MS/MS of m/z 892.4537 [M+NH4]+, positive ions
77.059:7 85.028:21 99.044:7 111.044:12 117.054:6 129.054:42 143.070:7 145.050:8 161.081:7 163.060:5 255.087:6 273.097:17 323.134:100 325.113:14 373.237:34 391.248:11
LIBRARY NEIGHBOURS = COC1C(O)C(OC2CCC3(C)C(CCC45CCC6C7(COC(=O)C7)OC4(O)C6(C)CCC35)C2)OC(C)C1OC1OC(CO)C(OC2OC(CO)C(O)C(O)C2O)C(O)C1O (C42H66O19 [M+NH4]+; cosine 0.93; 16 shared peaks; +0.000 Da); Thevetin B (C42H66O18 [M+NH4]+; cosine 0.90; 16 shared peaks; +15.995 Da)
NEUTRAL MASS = 874.4198
FORMULA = C42H66O19
FRAGMENTS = 373.237 C23H33O4+, 129.054 C6H9O3+, 85.028 C4H5O2+
GROUPS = lactone, alcohol, methoxy, glycoside, steroid-type tetracycle
SMILES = COC1C(O)C(OC2CCC3(C)C(CCC4C3CCC35COC6(COC(=O)C6)C3CCC45O)C2)OC(C)C1OC1OC(CO)C(OC2OC(CO)C(O)C(O)C2O)C(O)C1O
INSTRUMENT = Orbitrap ID-X
COLLISION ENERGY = NCE 15%
